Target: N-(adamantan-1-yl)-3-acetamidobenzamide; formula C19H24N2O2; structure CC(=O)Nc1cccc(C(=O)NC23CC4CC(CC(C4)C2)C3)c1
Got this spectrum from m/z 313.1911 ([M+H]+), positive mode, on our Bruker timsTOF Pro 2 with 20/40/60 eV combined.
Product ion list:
strong (>30%): 135.1175 313.1918
medium (5-30%): 77.0389 79.0546 93.0703 107.0860
weak (<5%): 81.0703 91.0547
Collision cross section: 181.3
